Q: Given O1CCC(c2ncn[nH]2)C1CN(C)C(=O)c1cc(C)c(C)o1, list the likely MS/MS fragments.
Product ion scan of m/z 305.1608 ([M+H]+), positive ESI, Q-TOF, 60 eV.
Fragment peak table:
78.034 <0.034> = C5H4N+ | 82.040 <0.037> = C3H4N3+ | 95.061 <0.035> = C5H7N2+ | 107.048 <0.036> = C7H7O+ | 110.071 <0.093> = C5H8N3+ | 122.072 <0.127> = C6H8N3+ | 123.045 <1.000> = C7H7O2+ | 152.082 <0.038> = C7H10N3O+
Collision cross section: 173.4
